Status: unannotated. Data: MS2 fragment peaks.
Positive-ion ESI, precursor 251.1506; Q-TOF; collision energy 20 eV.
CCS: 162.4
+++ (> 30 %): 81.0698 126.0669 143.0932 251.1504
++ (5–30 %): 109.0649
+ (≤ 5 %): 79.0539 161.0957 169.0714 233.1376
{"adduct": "[M+H]+", "formula": "C12H18N4O2", "smiles": "O=C(NCCCc1nc(=O)[nH][nH]1)C1CC2CC2C1"}
